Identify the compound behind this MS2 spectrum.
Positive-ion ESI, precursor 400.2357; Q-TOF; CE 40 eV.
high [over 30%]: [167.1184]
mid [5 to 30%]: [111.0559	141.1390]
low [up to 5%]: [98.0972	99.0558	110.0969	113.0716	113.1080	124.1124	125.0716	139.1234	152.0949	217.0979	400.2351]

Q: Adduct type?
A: [M+H]+
Q: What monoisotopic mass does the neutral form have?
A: 399.2270
Q: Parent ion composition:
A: C21H30N5O3+
Q: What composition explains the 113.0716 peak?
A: C5H9N2O+
Q: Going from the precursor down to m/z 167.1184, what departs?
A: C12H15N3O2
Q: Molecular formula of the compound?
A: C21H29N5O3
Q: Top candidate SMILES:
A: N1(C)C2CCC1CN(C(=O)NCc1ccc(C(=O)N3CCNC(=O)C3)cc1)CC2
